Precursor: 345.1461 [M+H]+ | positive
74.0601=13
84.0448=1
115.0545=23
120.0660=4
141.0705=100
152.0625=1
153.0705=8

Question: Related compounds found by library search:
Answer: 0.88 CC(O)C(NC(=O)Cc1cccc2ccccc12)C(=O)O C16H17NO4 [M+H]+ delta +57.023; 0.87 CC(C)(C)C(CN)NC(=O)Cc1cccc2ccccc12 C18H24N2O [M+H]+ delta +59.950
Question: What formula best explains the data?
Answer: C18H20N2O5
Question: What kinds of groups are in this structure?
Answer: carboxylic acid; amide; alcohol; benzene ring
Question: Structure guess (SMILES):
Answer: CC(O)(CNC(=O)CNC(=O)Cc1cccc2ccccc12)C(=O)O
Question: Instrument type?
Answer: Bruker timsTOF Pro 2
Question: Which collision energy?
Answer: 60 eV
Question: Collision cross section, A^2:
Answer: 183.3
